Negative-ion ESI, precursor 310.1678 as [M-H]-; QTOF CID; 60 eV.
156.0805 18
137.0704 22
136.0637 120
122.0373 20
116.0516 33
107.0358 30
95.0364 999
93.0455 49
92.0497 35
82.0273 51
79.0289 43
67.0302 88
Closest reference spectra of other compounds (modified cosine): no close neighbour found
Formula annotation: C17H21N5O
Elucidated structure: O=C(N1CCC(c2nn[nH]n2)C1)C1(c2ccccc2)CCCC1
